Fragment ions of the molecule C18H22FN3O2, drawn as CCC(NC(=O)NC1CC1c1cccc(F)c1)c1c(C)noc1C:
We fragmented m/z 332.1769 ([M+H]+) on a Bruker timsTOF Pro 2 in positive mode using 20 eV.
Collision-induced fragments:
Mass|I
96.0813|6
98.0607|4
135.0611|8
138.0918|100
152.0873|30
181.0977|7
195.0936|3
235.1245|9
332.1777|42
